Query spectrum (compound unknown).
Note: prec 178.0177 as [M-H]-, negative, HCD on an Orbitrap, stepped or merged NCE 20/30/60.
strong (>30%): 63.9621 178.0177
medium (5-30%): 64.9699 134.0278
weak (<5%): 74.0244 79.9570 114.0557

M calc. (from [M-H]-): 178.0177 + 1.0073 = 179.0250 Da
Note: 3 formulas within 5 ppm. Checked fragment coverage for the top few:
C8H6ClN3 -0.3 ppm, 0%
C5H9NO4S -1.4 ppm, 100%
C6H2FN5O +3.6 ppm, 0%
Since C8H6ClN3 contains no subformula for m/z 63.9621, and C5H9NO4S yields O2S-, the latter is preferred.
Formula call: C5H9NO4S | -1.4 ppm | RDBE 2
Product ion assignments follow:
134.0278 C4H8NO2S-, loss of carbon dioxide (CO2)
64.9699 HO2S-, loss of C5H7NO2
63.9621 O2S-, loss of C5H8NO2
Pretty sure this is O=C(O)CN1CCCS1(=O)=O - formula checks out as C5H9NO4S.
